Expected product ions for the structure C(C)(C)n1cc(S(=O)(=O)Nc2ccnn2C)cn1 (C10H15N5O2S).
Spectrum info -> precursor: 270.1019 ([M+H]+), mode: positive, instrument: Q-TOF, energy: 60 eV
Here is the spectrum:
69.045 256
79.029 25
96.056 1000
114.996 29
130.991 71
CCS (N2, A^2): 163.5
